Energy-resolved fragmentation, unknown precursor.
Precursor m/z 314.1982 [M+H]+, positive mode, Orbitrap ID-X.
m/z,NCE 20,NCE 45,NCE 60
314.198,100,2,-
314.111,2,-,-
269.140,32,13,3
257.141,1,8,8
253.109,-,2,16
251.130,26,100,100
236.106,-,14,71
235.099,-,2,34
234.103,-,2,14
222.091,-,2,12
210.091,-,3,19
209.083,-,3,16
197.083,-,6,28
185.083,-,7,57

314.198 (C17H24N5O+) dominates at low energy and 251.130 (C15H15N4+) at high energy.
{"fragments": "269.140 C15H17N4O+, 253.109 C14H13N4O+, 251.130 C15H15N4+, 235.099 C14H11N4+, 234.103 C15H12N3+, 209.083 C12H9N4+, 197.083 C11H9N4+, 185.083 C10H9N4+", "formula": "C17H23N5O", "class": "Quinolines and derivatives / Imidazoquinolines", "smiles": "CCNCc1nc2c(N)nc3ccccc3c2n1CC(C)(C)O", "name": "Gardiquimod"}
